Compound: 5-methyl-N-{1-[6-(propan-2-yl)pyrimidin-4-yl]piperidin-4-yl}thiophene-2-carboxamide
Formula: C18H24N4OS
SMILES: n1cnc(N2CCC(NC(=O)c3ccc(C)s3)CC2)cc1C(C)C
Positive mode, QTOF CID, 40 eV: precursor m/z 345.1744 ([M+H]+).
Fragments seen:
125.0062 100 C6H5OS+
138.1032 3 C7H12N3+
150.1032 37 C8H12N3+
176.1190 5 C10H14N3+
204.1501 24 C12H18N3+
208.0799 2 C11H14NOS+
329.1443 2 C17H21N4OS+
330.1514 2 C17H22N4OS+
345.1757 14 C18H25N4OS+
